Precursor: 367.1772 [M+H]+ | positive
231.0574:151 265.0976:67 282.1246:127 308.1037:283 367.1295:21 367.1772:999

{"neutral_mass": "366.1692", "candidate_formulas": "C13H22N10OS (+0.1 ppm), C20H22N4O3 (+2.0 ppm), C18H24F2N4S (+2.6 ppm), C17H26ClF3N2O (+3.7 ppm); 35 CHNOPSFCl formulas within 5 ppm", "formula": "C20H22N4O3", "fragments": "308.1037 C17H14N3O3+; 282.1246 C16H16N3O2+; 265.0976 C16H13N2O2+", "class": "Organoheterocyclic compounds > Diazanaphthalenes > Benzodiazines", "smiles": "CCCNC(=O)N1N=C(c2ccc(N)cc2)c2cc3c(cc2C1C)OCO3", "instrument": "Orbitrap ID-X", "collision_energy": "NCE 20%"}
